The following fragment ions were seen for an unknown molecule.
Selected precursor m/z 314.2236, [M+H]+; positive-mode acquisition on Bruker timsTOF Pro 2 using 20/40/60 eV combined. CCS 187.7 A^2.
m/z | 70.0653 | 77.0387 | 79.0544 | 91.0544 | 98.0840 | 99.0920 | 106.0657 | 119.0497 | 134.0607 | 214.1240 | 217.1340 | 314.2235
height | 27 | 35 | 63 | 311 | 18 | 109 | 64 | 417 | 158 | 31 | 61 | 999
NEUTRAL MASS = 313.2154
PRECURSOR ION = C19H28N3O+
FRAGMENTS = 134.0607 C8H8NO+, 119.0497 C8H7O+, 91.0544 C7H7+
DIAGNOSTIC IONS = 91.0544 = benzyl/tropylium; 77.0387 = phenyl
FORMULA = C19H27N3O
RDBE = 8
GROUPS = amide, tertiary amine, benzene ring, piperazine
SMILES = C1CN(Cc2cccc(C(=O)NC3CC=CCC3)c2)CCN1C
NAME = N-(cyclohex-3-en-1-yl)-3-[(4-methylpiperazin-1-yl)methyl]benzamide
